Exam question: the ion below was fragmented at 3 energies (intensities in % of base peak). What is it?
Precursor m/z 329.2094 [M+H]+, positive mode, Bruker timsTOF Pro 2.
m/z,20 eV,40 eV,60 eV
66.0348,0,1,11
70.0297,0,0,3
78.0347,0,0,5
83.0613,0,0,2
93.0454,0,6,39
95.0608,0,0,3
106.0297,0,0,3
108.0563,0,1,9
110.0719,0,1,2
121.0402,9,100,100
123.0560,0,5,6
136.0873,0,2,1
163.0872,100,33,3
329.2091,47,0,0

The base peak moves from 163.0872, C9H11N2O+, at the lowest energy to 121.0402, C6H5N2O+, at the highest.
FRAGMENTS	163.0872 C9H11N2O+; 121.0402 C6H5N2O+; 93.0454 C5H5N2+; 66.0348 C4H4N+
FORMULA	C17H24N6O
SMILES	CC(C)Nc1ccc(C(=O)N2CCN(c3cnn(C)c3)CC2)cn1
